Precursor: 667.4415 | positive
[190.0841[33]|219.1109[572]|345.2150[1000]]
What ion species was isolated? [2M+Na]+
From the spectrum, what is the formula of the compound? C18H30N2O3
Number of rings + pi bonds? 5
Detected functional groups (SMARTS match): amide, alcohol
Annotated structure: CC(=O)NC(CC1CCC1)C(=O)N1CCC12CCC(CO)CC2
Instrument: Bruker timsTOF Pro 2
Collision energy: 60 eV
CCS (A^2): 261.7
